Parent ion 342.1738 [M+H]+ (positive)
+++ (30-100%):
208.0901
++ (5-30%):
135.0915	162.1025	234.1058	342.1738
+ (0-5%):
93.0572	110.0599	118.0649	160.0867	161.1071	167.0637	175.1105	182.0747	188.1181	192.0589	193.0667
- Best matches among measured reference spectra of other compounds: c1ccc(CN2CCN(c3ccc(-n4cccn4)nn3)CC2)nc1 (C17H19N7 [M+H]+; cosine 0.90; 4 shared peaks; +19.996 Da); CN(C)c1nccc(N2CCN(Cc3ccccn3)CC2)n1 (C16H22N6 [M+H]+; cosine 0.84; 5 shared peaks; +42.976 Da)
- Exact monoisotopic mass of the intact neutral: 341.1674
- Composition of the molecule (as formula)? C18H23N5S
- What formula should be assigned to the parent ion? C18H24N5S+
- Anyone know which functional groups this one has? tertiary amine; thioether; pyridine; piperazine; pyrimidine
- Structure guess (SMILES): CSc1nc(C2CC2)cc(N2CCN(Cc3ccccn3)CC2)n1
- Which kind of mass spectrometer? Orbitrap ID-X
- Collision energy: NCE 45%
